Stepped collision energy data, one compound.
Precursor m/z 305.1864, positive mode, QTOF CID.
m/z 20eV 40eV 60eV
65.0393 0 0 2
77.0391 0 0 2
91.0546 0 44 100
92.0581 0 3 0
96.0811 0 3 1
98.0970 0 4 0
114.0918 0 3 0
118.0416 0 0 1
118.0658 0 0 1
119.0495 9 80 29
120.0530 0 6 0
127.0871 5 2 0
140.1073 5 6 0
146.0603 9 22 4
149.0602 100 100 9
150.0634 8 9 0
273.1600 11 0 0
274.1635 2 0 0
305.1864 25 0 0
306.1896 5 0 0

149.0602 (C9H9O2+) dominates at low energy and 91.0546 (C7H7+) at high energy.
Which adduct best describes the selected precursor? [M+H]+. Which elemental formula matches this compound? C17H24N2O3. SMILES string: COCc1ccccc1C(=O)NCC1CN(C2CC2)CCO1.
